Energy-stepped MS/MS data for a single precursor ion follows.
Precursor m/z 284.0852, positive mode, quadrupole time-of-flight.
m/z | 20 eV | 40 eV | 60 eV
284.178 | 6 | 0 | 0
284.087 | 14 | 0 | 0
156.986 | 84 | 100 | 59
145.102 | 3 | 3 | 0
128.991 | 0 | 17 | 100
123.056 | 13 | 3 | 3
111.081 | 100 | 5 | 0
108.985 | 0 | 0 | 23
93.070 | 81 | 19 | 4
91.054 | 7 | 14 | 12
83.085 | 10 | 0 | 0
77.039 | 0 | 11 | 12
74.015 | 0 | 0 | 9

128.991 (C6H3ClF+) becomes the base peak at high energy, while 111.081 (C7H11O+) holds that role at low energy.
{"adduct": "[M+H-H2O]+", "formula": "C14H17ClFNO3", "smiles": "c1(Cl)c(F)cccc1C(=O)NCC(CC(C)C)C(=O)O"}
